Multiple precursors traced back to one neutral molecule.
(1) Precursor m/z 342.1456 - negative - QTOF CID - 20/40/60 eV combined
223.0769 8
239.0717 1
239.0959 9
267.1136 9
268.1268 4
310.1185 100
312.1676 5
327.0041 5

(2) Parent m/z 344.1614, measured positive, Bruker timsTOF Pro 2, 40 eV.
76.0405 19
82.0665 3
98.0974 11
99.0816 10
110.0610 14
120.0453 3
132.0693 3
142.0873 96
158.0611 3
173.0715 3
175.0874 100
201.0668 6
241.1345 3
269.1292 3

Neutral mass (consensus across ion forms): 343.1529 from 342.1456 as [M-H]-; 343.1541 from 344.1614 as [M+H]+
1. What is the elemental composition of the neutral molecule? C18H21N3O4
2. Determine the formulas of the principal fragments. from the [M-H]- precursor, 310.1185 C17H16N3O3-; 267.1136 C16H15N2O2-; 239.0959 C15H13NO2-
3. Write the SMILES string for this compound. COC(=O)NC1(C(=O)Nc2cccc(-c3ncc(C)o3)c2)CCCC1
